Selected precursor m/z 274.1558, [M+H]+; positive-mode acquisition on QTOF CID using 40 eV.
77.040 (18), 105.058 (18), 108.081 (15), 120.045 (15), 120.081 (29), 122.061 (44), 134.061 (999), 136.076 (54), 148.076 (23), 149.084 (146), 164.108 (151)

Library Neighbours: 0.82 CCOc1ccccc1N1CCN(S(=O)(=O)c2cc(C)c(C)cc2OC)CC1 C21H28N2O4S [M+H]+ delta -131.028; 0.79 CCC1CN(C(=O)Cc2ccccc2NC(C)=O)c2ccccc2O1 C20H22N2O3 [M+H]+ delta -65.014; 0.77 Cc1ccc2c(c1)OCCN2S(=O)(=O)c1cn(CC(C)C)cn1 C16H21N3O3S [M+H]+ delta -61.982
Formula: C15H19N3O2
Fragments: 164.108 C10H14NO+; 149.084 C9H11NO+; 136.076 C8H10NO+; 134.061 C8H8NO+; 122.061 C7H8NO+
Groups: aniline nitrogen, benzene ring
Smiles: CCOc1ccccc1N(C)Cc1noc(C2CC2)n1
